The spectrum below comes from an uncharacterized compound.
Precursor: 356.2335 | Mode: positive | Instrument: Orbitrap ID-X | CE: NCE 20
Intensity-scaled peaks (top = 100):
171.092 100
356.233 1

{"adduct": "[M+H]+", "formula": "C21H29N3O2", "smiles": "Cc1nn(-c2ccccc2)cc1CNCC1CCC2(CCOCC2)C1O"}
